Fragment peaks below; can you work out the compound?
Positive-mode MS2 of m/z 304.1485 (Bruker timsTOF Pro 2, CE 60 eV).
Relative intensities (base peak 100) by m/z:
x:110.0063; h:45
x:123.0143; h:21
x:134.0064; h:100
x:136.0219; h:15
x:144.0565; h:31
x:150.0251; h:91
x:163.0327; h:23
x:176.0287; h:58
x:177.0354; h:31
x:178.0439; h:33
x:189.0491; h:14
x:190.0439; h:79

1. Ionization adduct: [M+H]+
2. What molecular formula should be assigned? C16H21N3OS
3. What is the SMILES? CC1(C)CN(c2cc(-c3cccs3)ncn2)C(C)(C)C1O
